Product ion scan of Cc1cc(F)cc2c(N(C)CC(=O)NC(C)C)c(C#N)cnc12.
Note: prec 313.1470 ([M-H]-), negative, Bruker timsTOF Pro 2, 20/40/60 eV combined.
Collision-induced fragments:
165.0468/14 185.0525/15(C11H6FN2-) 213.0711/71 228.0944/100(C13H11FN3-) 313.1474/17(C17H18FN4O-)
CCS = 169.5
